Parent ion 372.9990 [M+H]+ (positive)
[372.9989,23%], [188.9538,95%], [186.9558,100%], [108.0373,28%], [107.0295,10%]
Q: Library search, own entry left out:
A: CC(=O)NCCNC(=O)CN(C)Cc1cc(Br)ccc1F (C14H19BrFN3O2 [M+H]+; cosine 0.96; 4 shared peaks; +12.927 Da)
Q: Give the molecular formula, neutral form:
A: C17H10BrFN2O2
Q: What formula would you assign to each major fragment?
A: 186.9558 C7H5BrF+, 108.0373 C7H5F+, 107.0295 C7H4F+
Q: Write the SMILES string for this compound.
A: O=c1c2oc3ccccc3c2ncn1Cc1ccc(Br)cc1F
Q: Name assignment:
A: 5-[(4-bromo-2-fluorophenyl)methyl]-8-oxa-3,5-diazatricyclo[7.4.0.0,2,7]trideca-1(9),2(7),3,10,12-pentaen-6-one
Q: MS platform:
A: Bruker timsTOF Pro 2
Q: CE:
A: 20/40/60 eV combined
Q: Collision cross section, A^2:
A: 176.9
